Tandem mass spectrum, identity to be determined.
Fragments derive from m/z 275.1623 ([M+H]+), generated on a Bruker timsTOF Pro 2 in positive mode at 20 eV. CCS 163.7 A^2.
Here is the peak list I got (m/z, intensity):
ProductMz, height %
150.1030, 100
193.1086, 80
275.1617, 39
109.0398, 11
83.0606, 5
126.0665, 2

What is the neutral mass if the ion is [M+H]+? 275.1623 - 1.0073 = 274.1550 Da.
Against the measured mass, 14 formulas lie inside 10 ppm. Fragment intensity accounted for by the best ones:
C10H19FN6O2 -1.2 ppm, 60%
C13H18N6O +3.0 ppm, 100%
C11H23N4O2P -3.1 ppm, 60%
C12H22N2O5 +7.8 ppm, 94%
Highest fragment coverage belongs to C13H18N6O, which deviates by +3.0 ppm and has RDBE 8.
Reading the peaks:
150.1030 C8H12N3+, loss of C5H7N3O
109.0398 C5H5N2O+, loss of C8H14N4
83.0606 C4H7N2+, loss of C9H12N4O
Which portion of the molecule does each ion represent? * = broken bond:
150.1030 *C1CCCn2nc(CC)nc21
109.0398 *c1nc(C2CC2)no1
The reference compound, CCc1nc2n(n1)CCCC2Nc1nc(C2CC2)no1, has the formula C13H18N6O.
